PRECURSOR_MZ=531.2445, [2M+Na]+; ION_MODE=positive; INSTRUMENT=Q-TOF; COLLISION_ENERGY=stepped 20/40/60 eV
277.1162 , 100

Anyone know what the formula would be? C12H18N2O4
Total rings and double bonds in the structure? 5
